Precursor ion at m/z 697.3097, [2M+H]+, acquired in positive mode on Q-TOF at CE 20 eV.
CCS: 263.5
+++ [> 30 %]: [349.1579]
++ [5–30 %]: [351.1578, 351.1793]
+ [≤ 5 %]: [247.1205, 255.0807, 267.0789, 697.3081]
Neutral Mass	348.1508
Formula	C18H24N2O3S
Fragments	349.1579 C18H25N2O3S+
Groups	amide; sulfonamide; benzene ring
Smiles	c1(S(=O)(=O)NCC2CC=CCC2)ccc2c(c1)N(C(C)=O)CCC2
Name	1-acetyl-N-[(cyclohex-3-en-1-yl)methyl]-1,2,3,4-tetrahydroquinoline-7-sulfonamide
